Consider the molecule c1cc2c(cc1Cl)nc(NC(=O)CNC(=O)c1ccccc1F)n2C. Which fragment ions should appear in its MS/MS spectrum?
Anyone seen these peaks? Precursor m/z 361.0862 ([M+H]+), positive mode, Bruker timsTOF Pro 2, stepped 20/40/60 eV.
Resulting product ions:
182.049 : 999, 123.025 : 561 <C7H4FO+>, 361.087 : 158 <C17H15ClFN4O2+>, 167.025 : 107, 147.080 : 105, 95.029 : 70 <C6H4F+>, 194.049 : 57, 152.051 : 47 <C8H7FNO+>, 180.046 : 33 <C9H7FNO2+>, 146.072 : 29
CCS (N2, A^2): 182.8
